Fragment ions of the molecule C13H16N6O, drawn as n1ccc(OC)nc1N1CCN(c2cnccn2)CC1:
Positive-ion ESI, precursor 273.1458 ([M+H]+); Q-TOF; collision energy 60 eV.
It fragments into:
mz = np.array([78.0338,79.0291,81.0446,83.0603,93.0453,94.0403,95.0608,96.0450,109.0398,109.0637,122.0715,136.0510])
i = np.array([21,100,24,58,34,24,96,21,71,22,82,29])
assignment = ["","C4H3N2+","C4H5N2+","C4H7N2+","C5H5N2+","C4H4N3+","","","C5H5N2O+","","C6H8N3+","C6H6N3O+"]
Collision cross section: 163.6
